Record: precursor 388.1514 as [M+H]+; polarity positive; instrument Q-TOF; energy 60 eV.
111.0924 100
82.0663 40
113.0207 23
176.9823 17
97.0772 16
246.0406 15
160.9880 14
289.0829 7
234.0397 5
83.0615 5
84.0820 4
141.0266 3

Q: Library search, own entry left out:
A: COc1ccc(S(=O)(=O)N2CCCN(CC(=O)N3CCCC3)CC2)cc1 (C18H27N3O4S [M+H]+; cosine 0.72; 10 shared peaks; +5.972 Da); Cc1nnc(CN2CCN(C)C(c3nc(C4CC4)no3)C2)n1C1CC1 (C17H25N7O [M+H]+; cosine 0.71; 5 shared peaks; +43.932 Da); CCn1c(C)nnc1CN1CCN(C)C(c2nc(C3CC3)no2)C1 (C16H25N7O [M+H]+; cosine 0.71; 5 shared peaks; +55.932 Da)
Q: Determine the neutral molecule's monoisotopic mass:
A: 387.1428
Q: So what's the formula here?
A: C17H23F2N3O3S
Q: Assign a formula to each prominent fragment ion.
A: 289.0829 C12H15F2N2O2S+, 246.0406 C10H10F2NO2S+, 176.9823 C6H3F2O2S+, 160.9880 C6H3F2OS+, 113.0207 C6H3F2+, 111.0924 C6H11N2+, 97.0772 C5H9N2+, 82.0663 C5H8N+
Q: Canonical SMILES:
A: O=C(CN1CCCN(S(=O)(=O)c2cc(F)cc(F)c2)CC1)N1CCCC1
